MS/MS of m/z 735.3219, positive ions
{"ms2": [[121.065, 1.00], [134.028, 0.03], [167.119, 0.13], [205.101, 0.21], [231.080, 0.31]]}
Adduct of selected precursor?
[2M+H]+
Enter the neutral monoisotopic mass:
367.1566
Proposed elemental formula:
C17H25N3O4S
2D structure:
COc1ccc(CNC(=O)N2CCC(S(=O)(=O)N3CCCC3)C2)cc1
Instrument:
Bruker timsTOF Pro 2
CE:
60 eV
CCS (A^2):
267.9
